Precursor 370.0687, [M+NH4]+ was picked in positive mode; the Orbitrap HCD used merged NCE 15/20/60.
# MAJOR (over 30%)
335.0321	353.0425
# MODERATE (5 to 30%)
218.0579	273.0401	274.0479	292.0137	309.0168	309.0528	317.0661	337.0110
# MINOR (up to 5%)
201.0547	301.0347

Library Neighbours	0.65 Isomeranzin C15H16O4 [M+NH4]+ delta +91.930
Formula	C16H13ClO7
Precursor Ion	C16H17ClNO7+
Fragments	353.0425 C16H14ClO7+; 337.0110 C15H10ClO7+; 335.0321 C16H12ClO6+; 317.0661 C16H13O7+; 309.0528 C15H14ClO5+; 309.0168 C14H10ClO6+; 292.0137 C14H9ClO5+; 273.0401 C14H9O6+
Neutral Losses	H3N (ammonia from the adduct) to 353.0425
Class	Isocoumarins and derivatives
Np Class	Shikimates and Phenylpropanoids > Coumarins
Groups	ketone; phenol; alcohol; methoxy; benzene ring
Smiles	COC1=C(Cl)C(C)(O)c2c(oc(=O)c3c(O)cc(OC)cc23)C1=O
Name	(1R)-2-chloro-1,7-dihydroxy-3,9-dimethoxy-1-methylbenzo[c]chromene-4,6-dione
Reported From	Rhizopycnis vagum
